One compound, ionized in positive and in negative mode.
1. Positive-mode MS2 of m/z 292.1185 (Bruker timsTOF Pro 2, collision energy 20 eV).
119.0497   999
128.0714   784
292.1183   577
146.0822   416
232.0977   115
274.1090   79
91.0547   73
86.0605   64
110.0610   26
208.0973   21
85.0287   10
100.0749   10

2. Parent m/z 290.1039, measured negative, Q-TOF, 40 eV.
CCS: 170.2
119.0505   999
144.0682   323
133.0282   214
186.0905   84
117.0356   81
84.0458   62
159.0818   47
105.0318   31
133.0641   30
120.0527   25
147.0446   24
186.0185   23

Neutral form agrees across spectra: 291.1112 from 292.1185 as [M+H]+; 291.1112 from 290.1039 as [M-H]-.
Give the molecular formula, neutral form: C15H17NO5
What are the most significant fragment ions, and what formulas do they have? from the [M+H]+ precursor, 274.1090 C15H16NO4+; 232.0977 C13H14NO3+; 146.0822 C6H12NO3+; 128.0714 C6H10NO2+; 119.0497 C8H7O+
Elucidated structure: O=C(O)CC1CN(C(=O)C2COc3ccccc32)CCO1
